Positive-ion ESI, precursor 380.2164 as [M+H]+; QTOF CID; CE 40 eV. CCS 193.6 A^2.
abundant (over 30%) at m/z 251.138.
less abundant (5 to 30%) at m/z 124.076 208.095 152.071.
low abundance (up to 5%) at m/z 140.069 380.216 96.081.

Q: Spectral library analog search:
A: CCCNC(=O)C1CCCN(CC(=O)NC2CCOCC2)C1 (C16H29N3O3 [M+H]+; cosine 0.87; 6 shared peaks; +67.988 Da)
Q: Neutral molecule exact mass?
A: 379.2083
Q: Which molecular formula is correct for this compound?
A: C17H28F3N3O3
Q: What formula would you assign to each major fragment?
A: 251.138 C11H18F3N2O+; 208.095 C9H13F3NO+; 124.076 C7H10NO+
Q: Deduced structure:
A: C1CCN(CC(=O)NC2CCOCC2)CC1C(=O)N(CC)CC(F)(F)F
Q: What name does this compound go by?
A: N-ethyl-1-{[(oxan-4-yl)carbamoyl]methyl}-N-(2,2,2-trifluoroethyl)piperidine-3-carboxamide
